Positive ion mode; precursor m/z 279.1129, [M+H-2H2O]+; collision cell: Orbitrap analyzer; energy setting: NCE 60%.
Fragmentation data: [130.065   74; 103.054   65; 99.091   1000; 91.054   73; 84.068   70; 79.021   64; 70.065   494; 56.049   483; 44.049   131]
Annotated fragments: 91.054 C7H7+, 84.068 C4H8N2+, 70.065 C4H8N+. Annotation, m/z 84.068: C4H8N2+. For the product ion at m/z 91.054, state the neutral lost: C10H8N2O2. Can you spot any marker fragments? 70.065 = pyrrolinium (proline/pyrrolidine immonium). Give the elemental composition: C17H18N2O4. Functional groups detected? ester; imide; methoxy; aniline nitrogen; benzene ring. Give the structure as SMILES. COC(=O)c1ccc(NCN2C(=O)C3CC=CCC3C2=O)cc1. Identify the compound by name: methyl 4-{[(1,3-dioxo-1,3,3a,4,7,7a-hexahydro-2H-isoindol-2-yl)methyl]amino}benzoate.
